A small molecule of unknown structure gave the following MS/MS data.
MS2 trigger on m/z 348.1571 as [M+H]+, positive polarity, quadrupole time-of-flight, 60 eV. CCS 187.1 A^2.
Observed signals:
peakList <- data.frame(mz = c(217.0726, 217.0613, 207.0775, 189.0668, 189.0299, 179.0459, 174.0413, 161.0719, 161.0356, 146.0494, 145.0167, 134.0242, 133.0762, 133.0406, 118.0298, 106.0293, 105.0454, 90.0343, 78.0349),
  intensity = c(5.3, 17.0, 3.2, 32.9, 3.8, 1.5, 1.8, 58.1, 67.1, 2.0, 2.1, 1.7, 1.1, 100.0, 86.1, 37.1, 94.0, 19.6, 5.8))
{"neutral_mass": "347.1481", "precursor_ion": "C17H22N3O5+", "formula": "C17H21N3O5", "smiles": "CCn1c(=O)[nH]c2cc(C(=O)N3CC(C)OC(CO)C3)ccc2c1=O"}
